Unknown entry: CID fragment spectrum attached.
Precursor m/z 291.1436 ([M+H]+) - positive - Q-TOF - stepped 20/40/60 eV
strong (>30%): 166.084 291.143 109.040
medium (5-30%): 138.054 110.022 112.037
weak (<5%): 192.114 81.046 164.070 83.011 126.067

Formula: C12H17F3N4O
Smiles: Cn1cnc(C(=O)NC2CCN(CC(F)(F)F)CC2)c1
